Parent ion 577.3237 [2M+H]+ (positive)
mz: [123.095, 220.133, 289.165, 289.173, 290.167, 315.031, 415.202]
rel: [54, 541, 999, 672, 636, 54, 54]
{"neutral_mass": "288.1586", "formula": "C15H20N4O2", "fragments": "289.165 C15H21N4O2+, 220.133 C13H18NO2+", "smiles": "CC(CCc1ccc(O)cc1)NC(=O)CCn1ccnn1", "instrument": "Bruker timsTOF Pro 2", "collision_energy": "40 eV", "ccs": "228.0"}
